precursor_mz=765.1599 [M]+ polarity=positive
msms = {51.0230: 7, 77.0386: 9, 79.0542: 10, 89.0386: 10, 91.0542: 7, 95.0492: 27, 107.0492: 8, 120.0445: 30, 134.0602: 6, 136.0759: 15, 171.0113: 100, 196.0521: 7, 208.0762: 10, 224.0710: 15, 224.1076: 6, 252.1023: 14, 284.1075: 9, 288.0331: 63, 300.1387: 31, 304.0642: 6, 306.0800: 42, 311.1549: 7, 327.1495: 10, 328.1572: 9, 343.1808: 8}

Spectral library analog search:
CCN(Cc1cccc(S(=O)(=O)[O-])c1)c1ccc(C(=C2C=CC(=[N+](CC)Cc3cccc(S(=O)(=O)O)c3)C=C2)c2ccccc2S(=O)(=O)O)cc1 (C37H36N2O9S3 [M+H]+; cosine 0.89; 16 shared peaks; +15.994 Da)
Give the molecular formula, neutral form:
C37H37N2O10S3+
Label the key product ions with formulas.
306.0800 C15H16NO4S+; 171.0113 C7H7O3S+; 95.0492 C6H7O+
Report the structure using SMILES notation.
CCN(Cc1cccc(S(=O)(=O)O)c1)c1ccc(C(=C2C=CC(=[N+](CC)Cc3cccc(S(=O)(=O)O)c3)C=C2)c2ccc(O)cc2S(=O)(=O)O)cc1
MS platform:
Orbitrap ID-X, MSn scans merged into one pseudo-MS2
Which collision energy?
NCE 20/40/45/60 merged
